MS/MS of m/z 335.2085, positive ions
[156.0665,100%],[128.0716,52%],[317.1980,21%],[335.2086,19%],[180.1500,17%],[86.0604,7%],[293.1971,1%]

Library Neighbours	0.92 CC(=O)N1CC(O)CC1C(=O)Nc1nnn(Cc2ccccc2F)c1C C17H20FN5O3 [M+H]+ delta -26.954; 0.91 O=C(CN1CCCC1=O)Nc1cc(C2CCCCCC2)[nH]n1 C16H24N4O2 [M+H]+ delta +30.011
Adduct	[M+H]+
Formula	C17H26N4O3
Fragments	317.1980 C17H25N4O2+, 180.1500 C10H18N3+, 156.0665 C7H10NO3+, 128.0716 C6H10NO2+, 86.0604 C4H8NO+
Neutral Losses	H2O (water) to 317.1980
Smiles	CC(=O)N1CCOCC1C(=O)Nc1cc(C)n(C2CCCCC2)n1
Instrument	Bruker timsTOF Pro 2
Collision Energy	20 eV
Ccs	185.5
